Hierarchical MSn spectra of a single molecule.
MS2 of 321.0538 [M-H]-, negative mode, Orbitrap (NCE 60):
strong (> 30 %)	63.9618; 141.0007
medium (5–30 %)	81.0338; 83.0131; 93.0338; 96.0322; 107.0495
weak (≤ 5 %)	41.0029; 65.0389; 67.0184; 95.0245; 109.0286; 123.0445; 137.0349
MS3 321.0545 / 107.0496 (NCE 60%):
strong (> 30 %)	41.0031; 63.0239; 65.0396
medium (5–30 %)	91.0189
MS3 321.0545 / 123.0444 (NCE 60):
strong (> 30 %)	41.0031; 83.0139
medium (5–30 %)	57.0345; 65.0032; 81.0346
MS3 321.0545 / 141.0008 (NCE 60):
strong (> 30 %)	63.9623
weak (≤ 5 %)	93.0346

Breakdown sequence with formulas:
C14H13N2O5S-, minus C8H8N2O3 gives C6H5O2S-
- What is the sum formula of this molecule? C14H14N2O5S
- Identify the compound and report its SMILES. N(NS(=O)(=O)c1ccccc1)=C(C)c1c(O)cc(C)oc1=O
